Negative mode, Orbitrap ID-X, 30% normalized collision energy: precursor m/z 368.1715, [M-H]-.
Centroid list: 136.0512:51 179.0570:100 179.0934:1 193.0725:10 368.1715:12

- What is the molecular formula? C19H23N5O3
- Top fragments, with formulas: 193.0725 C8H9N4O2-; 179.0570 C7H7N4O2-
- Likely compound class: Imidazopyrimidines / Purines and purine derivatives
- Groups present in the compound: amide, benzene ring, imidazole, pyrimidine
- Structure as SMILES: C(C(=O)Nc1ccc(C(C)CC)cc1)n1cnc2c1c(=O)n(C)c(=O)n2C
